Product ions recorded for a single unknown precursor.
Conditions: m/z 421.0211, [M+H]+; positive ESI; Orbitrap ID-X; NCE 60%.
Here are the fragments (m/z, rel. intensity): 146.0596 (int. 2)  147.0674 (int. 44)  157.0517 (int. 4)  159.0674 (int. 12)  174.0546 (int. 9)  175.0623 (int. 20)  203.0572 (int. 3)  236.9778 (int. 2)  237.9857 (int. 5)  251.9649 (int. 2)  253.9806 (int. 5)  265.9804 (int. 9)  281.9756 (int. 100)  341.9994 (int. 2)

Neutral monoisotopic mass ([M+H]+): 421.0211 - 1.0073 = 420.0138 Da
Elemental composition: C18H17BrN2O3S, -1.2 ppm, RDBE 11.
Assigned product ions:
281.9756 C11H9BrNO3+, loss of C7H9NS
265.9804 C11H9BrNO2+, loss of C7H9NOS
253.9806 C10H9BrNO2+, loss of C8H9NOS
237.9857 C10H9BrNO+, loss of C8H9NO2S
Candidate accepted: c1ccc(SCc2c(C(=O)OCC)c3cc(O)c(Br)cc3n2C)nc1, C18H17BrN2O3S.
